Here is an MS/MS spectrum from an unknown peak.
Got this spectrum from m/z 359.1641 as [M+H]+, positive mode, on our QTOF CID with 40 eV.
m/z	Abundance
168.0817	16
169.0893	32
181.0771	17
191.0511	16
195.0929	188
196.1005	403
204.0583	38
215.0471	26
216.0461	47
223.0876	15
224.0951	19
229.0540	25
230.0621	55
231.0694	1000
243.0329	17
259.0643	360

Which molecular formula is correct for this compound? C19H23ClN4O
Which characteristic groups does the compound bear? amide; primary amine; benzene ring; pyrrolidine; pyrazole; aryl chloride
Resolved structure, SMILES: Cc1ccc(-n2ncc(C(=O)N3CCC(CN)C3)c2C2CC2)cc1Cl
